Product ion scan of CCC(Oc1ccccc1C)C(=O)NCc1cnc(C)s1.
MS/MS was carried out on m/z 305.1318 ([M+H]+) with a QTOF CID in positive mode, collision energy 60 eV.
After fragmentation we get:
>30%: 100.022 [C4H6NS+] 112.022 [C5H6NS+] 127.033 [C5H7N2S+]
5-30%: 70.995 86.006 [C3H4NS+] 88.022 108.045 183.059 [C8H11N2OS+]
